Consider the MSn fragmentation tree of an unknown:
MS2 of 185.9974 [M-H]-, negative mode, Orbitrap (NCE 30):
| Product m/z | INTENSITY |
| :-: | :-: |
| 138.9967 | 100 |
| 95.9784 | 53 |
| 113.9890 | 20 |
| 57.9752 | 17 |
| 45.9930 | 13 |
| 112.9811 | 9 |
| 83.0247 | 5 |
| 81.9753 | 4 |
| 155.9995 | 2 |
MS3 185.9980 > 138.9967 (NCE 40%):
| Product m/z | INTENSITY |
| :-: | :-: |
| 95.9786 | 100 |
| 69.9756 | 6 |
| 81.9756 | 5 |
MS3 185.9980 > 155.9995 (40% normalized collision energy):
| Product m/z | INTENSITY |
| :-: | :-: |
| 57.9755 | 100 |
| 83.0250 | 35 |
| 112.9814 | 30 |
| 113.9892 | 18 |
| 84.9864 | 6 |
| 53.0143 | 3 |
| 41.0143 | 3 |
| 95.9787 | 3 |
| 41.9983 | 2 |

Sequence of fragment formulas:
C5H4N3O3S- -(HNO2)-> C5H3N2OS-
C5H4N3O3S- -(NO)-> C5H4N2O2S-
Determine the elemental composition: C5H5N3O3S. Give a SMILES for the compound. CC(=O)Nc1ncc([N+](=O)[O-])s1. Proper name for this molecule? Nithiamide.
